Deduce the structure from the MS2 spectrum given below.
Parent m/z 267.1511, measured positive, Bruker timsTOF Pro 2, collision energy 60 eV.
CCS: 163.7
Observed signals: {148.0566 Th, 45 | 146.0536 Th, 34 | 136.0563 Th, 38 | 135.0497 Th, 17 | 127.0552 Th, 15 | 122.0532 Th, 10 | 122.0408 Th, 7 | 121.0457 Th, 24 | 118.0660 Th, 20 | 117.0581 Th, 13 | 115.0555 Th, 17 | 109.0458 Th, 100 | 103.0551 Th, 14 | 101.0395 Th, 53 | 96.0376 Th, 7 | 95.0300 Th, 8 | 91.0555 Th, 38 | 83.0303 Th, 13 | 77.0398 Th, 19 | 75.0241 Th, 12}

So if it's [M+H]+, the molecule itself is 267.1511 - 1.0073 = 266.1438 Da.
How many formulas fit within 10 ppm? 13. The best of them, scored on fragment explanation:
C14H19FN2O2 +2.9 ppm, 97%
C17H18N2O +7.2 ppm, 40%
C7H16F2N8O +8.7 ppm, 77%
Top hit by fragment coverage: C14H19FN2O2 [+2.9 ppm, RDBE 6]
Key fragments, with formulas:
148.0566 C9H7FN+, loss of C5H13NO2
146.0536 C10H7F+, loss of C4H13N2O2
136.0563 C8H7FN+, loss of C6H13NO2
135.0497 C8H6FN+, loss of C6H14NO2
127.0552 C7H8FO+, loss of C7H12N2O
121.0457 C8H6F+, loss of C6H14N2O2
109.0458 C7H6F+, loss of C7H14N2O2; fluorobenzyl
Give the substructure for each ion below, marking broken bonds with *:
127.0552 *OC(*)c1cccc(F)c1
121.0457 *CC(*)c1cccc(F)c1
109.0458 *C(*)c1cccc(F)c1
The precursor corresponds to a C14H19FN2O2 species with structure CC(C)NC(=O)N1CCOC(c2cccc(F)c2)C1.
